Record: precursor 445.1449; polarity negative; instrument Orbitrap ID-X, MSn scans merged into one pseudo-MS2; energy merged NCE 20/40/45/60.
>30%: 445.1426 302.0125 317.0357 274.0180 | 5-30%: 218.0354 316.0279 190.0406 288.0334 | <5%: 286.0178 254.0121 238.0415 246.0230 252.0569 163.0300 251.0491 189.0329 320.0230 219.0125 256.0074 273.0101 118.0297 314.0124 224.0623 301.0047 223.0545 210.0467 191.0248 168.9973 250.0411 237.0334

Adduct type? [M-H]-
Possible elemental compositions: C22H24ClFN4O3 (+0.2 ppm), C17H21F3N6O5 (-0.8 ppm), C13H28FN6O6PS (+2.0 ppm), C21H29Cl2FN2O3 (-3.9 ppm), C14H28ClF5N4O2S (-4.5 ppm); 126 CHNOPSFCl formulas within 5 ppm
Anyone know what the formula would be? C22H24ClFN4O3
Name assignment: Gefitinib
Propose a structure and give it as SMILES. COc1cc2ncnc(Nc3ccc(F)c(Cl)c3)c2cc1OCCCN1CCOCC1
